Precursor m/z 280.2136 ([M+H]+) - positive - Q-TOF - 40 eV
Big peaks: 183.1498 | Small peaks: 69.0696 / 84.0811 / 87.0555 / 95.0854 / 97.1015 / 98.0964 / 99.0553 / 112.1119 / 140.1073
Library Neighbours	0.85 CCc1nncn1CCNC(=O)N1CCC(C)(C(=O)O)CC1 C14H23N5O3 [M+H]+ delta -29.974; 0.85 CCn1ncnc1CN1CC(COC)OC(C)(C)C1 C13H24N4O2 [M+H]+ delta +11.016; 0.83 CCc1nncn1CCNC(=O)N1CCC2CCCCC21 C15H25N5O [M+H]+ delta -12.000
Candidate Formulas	C14H25N5O (+1.5 ppm), C13H30ClN3O (-5.1 ppm), C13H29NO5 (+6.3 ppm); 5 CHNOPSFCl formulas within 10 ppm
Formula	C14H25N5O
Groups	urea
Smiles	CCc1nncn1CCNC(=O)N1CCCC(C)CC1
